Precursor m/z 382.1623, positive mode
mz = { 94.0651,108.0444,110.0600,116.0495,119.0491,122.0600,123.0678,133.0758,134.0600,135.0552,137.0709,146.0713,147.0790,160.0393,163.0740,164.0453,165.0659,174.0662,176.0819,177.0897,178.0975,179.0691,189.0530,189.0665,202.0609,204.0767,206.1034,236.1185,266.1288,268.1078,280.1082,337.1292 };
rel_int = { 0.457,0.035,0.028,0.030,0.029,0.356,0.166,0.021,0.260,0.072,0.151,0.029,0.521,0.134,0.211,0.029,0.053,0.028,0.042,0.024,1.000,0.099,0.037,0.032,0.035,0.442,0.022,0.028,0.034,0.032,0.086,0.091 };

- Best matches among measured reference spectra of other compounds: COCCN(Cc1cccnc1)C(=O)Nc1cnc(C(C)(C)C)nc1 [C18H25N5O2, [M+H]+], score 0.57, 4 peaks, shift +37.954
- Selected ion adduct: [M+H]+
- Deduce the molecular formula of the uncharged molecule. C18H19N7O3
- Which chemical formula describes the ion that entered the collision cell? C18H20N7O3+
- What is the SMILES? COc1ccc(NC(=O)NCc2cccc(C(N)=O)c2)cc1-n1nnnc1C
- Instrument: Orbitrap ID-X
- Energy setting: NCE 30
